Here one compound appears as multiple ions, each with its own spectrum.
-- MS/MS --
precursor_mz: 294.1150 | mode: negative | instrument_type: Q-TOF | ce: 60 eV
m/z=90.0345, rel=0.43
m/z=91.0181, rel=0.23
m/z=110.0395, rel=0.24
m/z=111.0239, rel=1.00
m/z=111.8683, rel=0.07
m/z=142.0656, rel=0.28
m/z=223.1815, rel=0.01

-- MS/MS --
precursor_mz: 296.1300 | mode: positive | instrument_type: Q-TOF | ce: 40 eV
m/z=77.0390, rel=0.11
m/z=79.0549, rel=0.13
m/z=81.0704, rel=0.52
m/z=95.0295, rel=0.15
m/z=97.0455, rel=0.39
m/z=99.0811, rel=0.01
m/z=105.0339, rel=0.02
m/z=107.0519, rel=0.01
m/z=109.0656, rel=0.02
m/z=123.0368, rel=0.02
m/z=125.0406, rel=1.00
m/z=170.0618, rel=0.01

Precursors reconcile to 295.1223 from 294.1150 as [M-H]-, 295.1227 from 296.1300 as [M+H]+.
1. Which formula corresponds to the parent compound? C15H18FNO4
2. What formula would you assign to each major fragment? from the [M-H]- precursor, 142.0656 C10H8N-; 91.0181 C6H3O-; 90.0345 C6H4N-
3. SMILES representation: C1CC(C(=O)O)CCC1NC(=O)COc1ccccc1F
